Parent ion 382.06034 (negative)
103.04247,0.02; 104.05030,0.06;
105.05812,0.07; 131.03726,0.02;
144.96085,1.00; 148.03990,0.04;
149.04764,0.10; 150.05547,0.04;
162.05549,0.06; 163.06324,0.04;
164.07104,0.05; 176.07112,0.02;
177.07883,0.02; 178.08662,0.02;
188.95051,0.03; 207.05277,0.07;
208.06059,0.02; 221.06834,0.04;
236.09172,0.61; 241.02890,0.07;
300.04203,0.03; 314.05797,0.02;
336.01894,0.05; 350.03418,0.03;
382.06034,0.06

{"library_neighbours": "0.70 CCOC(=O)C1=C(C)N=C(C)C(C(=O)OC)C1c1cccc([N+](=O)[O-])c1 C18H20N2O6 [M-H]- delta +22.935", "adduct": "[M-H]-", "neutral_mass": "383.0691", "candidate_formulas": "C11H16Cl2FN7O3 (+0.1 ppm), C11H20F3NO6S2 (-2.1 ppm), C17H13N5O4S (-3.2 ppm), C18H19Cl2NO4 (-3.9 ppm); 80 CHNOPSFCl formulas within 5 ppm", "formula": "C18H19Cl2NO4", "fragments": "336.01894 C16H12Cl2NO3-, 236.09172 C12H14NO4-, 207.05277 C10H9NO4-, 162.05549 C9H8NO2-, 149.04764 C8H7NO2-, 144.96085 C6H3Cl2-, 105.05812 C7H7N-, 104.05030 C7H6N-", "class": "Organoheterocyclic compounds > Pyridines and derivatives > Hydropyridines", "smiles": "CCOC(=O)C1=C(C)NC(C)=C(C(=O)OC)C1c1cccc(Cl)c1Cl", "name": "felodipine", "instrument": "Orbitrap ID-X, MSn scans merged into one pseudo-MS2", "collision_energy": "NCE 15/20/40/60 merged"}
